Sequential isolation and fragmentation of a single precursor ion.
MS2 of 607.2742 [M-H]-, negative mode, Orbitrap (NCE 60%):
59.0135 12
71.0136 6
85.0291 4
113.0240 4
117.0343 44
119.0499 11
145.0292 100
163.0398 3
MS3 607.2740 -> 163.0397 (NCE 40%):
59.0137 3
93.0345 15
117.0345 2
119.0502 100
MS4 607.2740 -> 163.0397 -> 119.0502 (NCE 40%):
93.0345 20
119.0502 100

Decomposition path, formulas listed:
C31H43O12- -(C22H36O9)-> C9H7O3- -(CO2)-> C8H7O-
Question: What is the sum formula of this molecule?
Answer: C31H44O12
Question: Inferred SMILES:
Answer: CC(C)=CCCC(C)=CCOC1OC(CO)C(OC(=O)C=Cc2ccc(O)cc2)C(OC2OC(C)C(O)C(O)C2O)C1O
Question: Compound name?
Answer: ligurobustoside C
